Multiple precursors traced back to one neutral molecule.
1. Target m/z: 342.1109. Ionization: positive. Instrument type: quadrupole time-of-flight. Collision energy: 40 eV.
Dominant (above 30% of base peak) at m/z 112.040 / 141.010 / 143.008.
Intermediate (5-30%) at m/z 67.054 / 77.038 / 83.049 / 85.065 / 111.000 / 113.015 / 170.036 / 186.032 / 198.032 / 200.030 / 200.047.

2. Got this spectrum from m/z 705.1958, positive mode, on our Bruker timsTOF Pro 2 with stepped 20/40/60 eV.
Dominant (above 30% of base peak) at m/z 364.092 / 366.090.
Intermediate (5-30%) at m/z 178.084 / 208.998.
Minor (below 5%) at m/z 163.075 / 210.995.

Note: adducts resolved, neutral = 341.1036 from 342.1109 as [M+H]+; 341.1033 from 705.1958 as [2M+Na]+.
MolecularFormula: C16H20ClNO5
What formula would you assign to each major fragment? from the [2M+Na]+ precursor, 364.092 C16H20ClNNaO5+, 178.084 C8H13NNaO2+
Predicted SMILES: O=C(O)CCN(C(=O)COc1ccccc1Cl)C1CCOCC1
